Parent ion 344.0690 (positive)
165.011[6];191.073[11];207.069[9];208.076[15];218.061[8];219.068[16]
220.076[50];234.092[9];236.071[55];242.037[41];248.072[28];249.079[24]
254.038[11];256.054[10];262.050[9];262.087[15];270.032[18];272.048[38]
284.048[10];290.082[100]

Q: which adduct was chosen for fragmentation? [M+H]+
Candidate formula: C18H14ClNO4
Looking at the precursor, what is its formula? C18H15ClNO4+
Equivalents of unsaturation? 12
Tentative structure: O=C(O)CCOc1cccc(C=C(Cl)c2nc3ccccc3o2)c1
So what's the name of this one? 3-{3-[2-(1,3-benzoxazol-2-yl)-2-chloroethenyl]phenoxy}propanoic acid
Which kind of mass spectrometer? Bruker timsTOF Pro 2
Collision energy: 40 eV
CCS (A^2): 184.5
